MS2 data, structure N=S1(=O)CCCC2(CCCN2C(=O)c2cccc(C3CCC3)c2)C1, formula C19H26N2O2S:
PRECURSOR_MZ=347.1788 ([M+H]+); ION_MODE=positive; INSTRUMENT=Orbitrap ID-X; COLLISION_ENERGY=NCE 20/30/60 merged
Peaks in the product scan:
peak_mz <- c(131.0492, 158.0726, 159.0805, 212.1073, 240.1386, 254.1543, 282.1854, 347.1785)
ab <- c(50, 11, 35, 43, 22, 28, 100, 85)
assignment <- c("C9H7O+", "C11H10O+", "C11H11O+", "C14H14NO+", "C16H18NO+", "C17H20NO+", "C19H24NO+", "C19H27N2O2S+")
